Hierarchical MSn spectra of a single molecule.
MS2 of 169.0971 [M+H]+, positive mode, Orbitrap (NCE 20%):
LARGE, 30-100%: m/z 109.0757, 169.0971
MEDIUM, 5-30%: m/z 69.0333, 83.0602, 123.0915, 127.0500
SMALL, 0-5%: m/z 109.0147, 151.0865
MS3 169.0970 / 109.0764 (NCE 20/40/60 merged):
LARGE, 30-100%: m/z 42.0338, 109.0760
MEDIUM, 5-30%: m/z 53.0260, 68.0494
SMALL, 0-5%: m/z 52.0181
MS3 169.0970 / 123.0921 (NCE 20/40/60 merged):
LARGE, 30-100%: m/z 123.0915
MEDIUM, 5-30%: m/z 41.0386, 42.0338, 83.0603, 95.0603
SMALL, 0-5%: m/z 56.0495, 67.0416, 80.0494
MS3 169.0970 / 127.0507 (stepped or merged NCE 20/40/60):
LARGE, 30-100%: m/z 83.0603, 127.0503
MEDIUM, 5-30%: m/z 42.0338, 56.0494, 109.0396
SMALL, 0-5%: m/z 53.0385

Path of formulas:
C8H13N2O2+, minus C2H4O2 gives C6H9N2+
C8H13N2O2+, minus CH2O2 gives C7H11N2+
C8H13N2O2+, minus C3H6 gives C5H7N2O2+
1. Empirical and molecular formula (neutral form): C8H12N2O2
2. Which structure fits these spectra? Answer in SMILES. Cc1n[nH]c(C)c1CCC(=O)O
